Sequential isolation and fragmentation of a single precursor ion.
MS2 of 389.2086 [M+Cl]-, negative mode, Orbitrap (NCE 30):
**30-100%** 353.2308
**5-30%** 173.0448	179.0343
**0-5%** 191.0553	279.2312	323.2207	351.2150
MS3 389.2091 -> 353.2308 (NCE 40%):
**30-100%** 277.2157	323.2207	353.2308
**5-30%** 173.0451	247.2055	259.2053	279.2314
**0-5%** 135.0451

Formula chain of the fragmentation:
C20H34ClO5- -(ClH)-> C20H33O5-
Formula	C20H34O5
Class	Diterpenoids
Smiles	CC1CCC2(CO)C(C(=O)O)=CCCC2C1(C)CCC(CO)CCO
